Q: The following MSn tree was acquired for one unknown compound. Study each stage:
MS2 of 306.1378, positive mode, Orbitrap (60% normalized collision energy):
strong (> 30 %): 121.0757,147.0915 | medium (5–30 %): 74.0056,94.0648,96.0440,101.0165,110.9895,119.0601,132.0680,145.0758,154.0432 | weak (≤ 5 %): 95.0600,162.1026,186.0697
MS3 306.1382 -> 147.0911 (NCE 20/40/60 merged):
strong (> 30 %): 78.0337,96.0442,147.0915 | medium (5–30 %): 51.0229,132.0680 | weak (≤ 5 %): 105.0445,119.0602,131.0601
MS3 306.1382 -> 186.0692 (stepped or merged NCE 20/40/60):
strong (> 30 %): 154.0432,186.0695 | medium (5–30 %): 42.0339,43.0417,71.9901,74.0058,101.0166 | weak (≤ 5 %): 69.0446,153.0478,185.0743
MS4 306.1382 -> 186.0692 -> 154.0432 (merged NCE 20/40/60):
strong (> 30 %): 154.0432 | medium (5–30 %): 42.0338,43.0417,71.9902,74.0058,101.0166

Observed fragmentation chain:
C14H20N5OS+ -(C5H9N3OS)-> C9H11N2+
C14H20N5OS+ -(C7H8N2)-> C7H12N3OS+ -(CH4O)-> C6H8N3S+
- Anyone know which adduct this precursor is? [M+H]+
- What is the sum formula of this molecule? C14H19N5OS
- Enter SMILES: COCCc1nsc(N2CCN(c3ccccn3)CC2)n1
